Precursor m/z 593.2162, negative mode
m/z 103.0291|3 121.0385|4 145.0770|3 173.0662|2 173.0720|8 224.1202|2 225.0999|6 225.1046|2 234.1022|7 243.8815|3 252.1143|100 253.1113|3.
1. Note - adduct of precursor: [2M-H]-
2. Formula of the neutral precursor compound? C16H15N3O3
3. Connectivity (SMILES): Cc1ccnc(NC(=O)c2cccc(C(=O)O)n2)c1C1CC1
4. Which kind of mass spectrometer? Bruker timsTOF Pro 2
5. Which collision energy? 60 eV
6. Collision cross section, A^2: 243.9
